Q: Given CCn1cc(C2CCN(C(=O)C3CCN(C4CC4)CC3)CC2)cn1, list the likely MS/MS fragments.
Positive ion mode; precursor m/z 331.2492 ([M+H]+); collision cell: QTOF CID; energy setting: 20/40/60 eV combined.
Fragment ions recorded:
331.2501 1.00
274.1918 0.06
180.1500 0.03
152.1075 0.72
134.0969 0.06
124.1124 0.20
122.0968 0.05
96.0813 0.05
94.0654 0.03
84.0809 0.03
82.0657 0.04
80.0495 0.03
Ion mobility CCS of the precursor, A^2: 188.6
